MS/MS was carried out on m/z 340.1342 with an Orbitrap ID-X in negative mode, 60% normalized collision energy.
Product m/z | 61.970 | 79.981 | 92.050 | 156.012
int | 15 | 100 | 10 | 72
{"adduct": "[M-H]-", "formula": "C15H23N3O4S", "class": "Benzenoids > Benzene and substituted derivatives > Benzenesulfonamides", "smiles": "C1CC(CNC(=O)c2cc(S(N)(=O)=O)ccc2OC)N(CC)C1", "name": "Levosulpiride"}
